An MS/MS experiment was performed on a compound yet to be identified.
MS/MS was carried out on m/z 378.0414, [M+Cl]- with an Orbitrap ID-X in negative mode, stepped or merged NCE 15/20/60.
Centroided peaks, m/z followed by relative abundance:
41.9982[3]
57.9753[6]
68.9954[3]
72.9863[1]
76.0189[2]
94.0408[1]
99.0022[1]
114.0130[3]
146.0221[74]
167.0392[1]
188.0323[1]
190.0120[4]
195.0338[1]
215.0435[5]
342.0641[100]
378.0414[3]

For [M+Cl]- the neutral molecule weighs 378.0414 - 34.9694 = 343.0720.
Formula: C13H12F3N5OS, +1.6 ppm, RDBE 9 (one of 43 candidates at 5 ppm).
Reading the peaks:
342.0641 C13H11F3N5OS-, loss of hydrogen chloride (ClH)
215.0435 C9H6F3N2O-, loss of C4H6ClN3S
146.0221 C6H3F3N-, loss of C7H9ClN4OS
41.9982 CNO-, loss of C12H12ClF3N4S; cyanate
Fragments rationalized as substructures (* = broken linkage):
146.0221 *c1ccc(C(F)(F)F)nc1
Our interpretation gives N-[1-(5-Methyl-1,3,4-thiadiazol-2-yl)azetidin-3-yl]-6-(trifluoromethyl)pyridine-3-carboxamide (C13H12F3N5OS): Cc1nnc(N2CC(NC(=O)c3ccc(C(F)(F)F)nc3)C2)s1
